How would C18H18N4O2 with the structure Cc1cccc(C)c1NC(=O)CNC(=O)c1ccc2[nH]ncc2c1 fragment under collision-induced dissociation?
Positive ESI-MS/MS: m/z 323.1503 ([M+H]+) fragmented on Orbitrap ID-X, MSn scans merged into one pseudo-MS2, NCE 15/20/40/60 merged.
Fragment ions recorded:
No.	Ion m/z	int	Annotation
1	63.0229	174
2	64.0181	45
3	81.0334	24
4	90.0337	372
5	117.0446	78	C7H5N2+
6	122.0963	40	C8H12N+
7	135.0552	180
8	145.0395	1000	C8H5N2O+
9	145.0504	231
10	174.0662	37	C9H8N3O+
11	202.0610	515	C10H8N3O2+
